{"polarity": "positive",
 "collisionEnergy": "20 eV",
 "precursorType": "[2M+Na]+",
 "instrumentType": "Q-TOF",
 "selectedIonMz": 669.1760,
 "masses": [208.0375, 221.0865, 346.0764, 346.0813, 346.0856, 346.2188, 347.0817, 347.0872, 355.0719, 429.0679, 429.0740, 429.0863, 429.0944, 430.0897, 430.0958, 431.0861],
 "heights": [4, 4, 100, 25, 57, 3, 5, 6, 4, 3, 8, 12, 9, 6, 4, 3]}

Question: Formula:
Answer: C14H17N3O4S
Question: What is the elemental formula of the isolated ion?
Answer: C28H34N6NaO8S2+
Question: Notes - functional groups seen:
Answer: amide; sulfone; furan; pyrazole
Question: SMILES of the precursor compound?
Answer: c1ccoc1C(=O)N1CCS(=O)(=O)CC1c1cnn(CC)c1
